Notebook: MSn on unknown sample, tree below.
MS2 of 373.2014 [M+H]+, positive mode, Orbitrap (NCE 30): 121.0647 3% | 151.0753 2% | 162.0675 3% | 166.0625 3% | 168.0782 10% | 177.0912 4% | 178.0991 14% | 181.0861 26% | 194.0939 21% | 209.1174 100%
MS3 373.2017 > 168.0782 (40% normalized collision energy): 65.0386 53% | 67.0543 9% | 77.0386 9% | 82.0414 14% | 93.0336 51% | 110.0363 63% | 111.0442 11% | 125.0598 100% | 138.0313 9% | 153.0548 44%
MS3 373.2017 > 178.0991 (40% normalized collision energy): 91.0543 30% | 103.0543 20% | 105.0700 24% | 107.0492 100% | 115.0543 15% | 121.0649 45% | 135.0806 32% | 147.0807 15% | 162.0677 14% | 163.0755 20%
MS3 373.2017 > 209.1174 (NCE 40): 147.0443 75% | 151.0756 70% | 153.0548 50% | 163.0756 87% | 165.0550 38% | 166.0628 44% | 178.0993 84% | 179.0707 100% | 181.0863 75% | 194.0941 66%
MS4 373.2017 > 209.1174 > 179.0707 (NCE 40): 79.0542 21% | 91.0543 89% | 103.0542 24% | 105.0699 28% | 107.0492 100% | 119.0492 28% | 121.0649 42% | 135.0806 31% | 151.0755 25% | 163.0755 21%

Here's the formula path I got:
C22H29O5+ -(C13H17O2)-> C9H12O3+
C22H29O5+ -(C11H15O3)-> C11H14O2+
C22H29O5+ -(C10H12O2)-> C12H17O3+ -(C2H6)-> C10H11O3+
Question: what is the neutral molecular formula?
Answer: C22H28O5
Question: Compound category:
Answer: Benzene and substituted derivatives / Phenylpropanes
Question: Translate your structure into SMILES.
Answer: C=CCc1ccc(OC(C)Cc2cc(OC)c(OC)c(OC)c2)c(OC)c1
